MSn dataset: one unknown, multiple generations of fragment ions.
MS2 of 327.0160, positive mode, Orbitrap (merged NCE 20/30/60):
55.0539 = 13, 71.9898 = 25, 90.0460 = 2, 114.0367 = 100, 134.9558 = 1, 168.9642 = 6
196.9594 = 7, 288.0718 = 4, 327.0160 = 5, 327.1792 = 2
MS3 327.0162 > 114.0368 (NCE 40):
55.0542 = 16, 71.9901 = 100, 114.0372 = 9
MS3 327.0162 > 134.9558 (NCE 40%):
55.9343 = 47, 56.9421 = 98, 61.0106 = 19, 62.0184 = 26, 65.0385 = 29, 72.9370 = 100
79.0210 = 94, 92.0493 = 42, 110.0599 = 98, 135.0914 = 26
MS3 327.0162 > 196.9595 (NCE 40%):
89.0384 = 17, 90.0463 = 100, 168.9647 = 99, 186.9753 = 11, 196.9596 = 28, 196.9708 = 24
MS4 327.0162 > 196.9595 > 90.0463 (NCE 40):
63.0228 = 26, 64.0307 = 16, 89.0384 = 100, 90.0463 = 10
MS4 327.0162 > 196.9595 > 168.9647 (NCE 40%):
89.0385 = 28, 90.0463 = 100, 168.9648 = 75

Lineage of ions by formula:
C13H16BrN2OS+ -(C8H8BrNO)-> C5H8NS+
C13H16BrN2OS+ -(C5H10N2S)-> C8H6BrO+ -(CBrO)-> C7H6+
C13H16BrN2OS+ -(C5H10N2S)-> C8H6BrO+ -(CO)-> C7H6Br+
ADDUCT	[M+H]+
FORMULA	C13H15BrN2OS
SMILES	Cc1ccc(C(=O)NC(=S)N2CCCC2)cc1Br
NAME	3-bromo-4-methyl-N-(1-pyrrolidinylcarbothioyl)benzamide
